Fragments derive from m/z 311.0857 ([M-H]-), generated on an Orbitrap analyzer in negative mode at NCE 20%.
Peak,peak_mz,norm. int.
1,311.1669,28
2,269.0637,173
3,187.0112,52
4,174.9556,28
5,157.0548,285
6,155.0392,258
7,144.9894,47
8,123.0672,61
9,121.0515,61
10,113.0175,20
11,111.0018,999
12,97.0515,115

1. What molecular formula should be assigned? C10H16N8S2
2. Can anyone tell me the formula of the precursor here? C10H15N8S2-
3. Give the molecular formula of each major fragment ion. 269.0637 C9H13N6S2-, 157.0548 C5H9N4S-, 155.0392 C5H7N4S-, 111.0018 C4H3N2S-, 97.0515 C3H5N4-
4. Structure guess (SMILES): CN=C(NC#N)NCCSCc1csc(N=C(N)N)n1
5. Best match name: Tiotidine
